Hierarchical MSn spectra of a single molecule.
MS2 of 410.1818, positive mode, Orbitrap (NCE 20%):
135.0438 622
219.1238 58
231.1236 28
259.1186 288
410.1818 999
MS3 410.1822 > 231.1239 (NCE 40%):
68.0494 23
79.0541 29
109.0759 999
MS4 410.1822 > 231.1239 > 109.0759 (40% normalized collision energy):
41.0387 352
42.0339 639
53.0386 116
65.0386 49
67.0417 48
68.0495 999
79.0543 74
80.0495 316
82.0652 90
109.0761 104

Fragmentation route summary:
C21H24N5O4+ -(C9H9NO3)-> C12H15N4O+ -(C6H6N2O)-> C6H9N2+
adduct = [M+H]+
formula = C21H23N5O4
smiles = c1(C)cc(C)n(-c2nc(C)c(C)c(=O)n2CC(=O)NCc2ccc3c(c2)OCO3)n1
